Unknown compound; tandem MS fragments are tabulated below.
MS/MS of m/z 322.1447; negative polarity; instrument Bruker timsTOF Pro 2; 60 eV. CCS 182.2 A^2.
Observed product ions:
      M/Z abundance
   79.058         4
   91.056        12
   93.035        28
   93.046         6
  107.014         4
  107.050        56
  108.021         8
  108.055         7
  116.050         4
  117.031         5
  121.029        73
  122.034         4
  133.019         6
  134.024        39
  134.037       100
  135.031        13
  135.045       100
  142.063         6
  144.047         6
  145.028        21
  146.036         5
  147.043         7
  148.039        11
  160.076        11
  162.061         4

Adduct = [M-H]-
Neutral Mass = 323.1521
Precursor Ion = C20H20NO3-
Fragments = 145.028 C9H5O2-, 135.045 C8H7O2-, 134.037 C8H6O2-, 134.024 C7H4NO2-, 121.029 C7H5O2-, 107.050 C7H7O-, 93.035 C6H5O-, 91.056 C7H7-
Formula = C20H21NO3
Rdbe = 11
Groups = amide, phenol, benzene ring
Smiles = O=C(N1CCOc2ccc(O)cc2C1)C1(c2ccccc2)CCC1
Name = 4-(1-phenylcyclobutanecarbonyl)-2,3,4,5-tetrahydro-1,4-benzoxazepin-7-ol
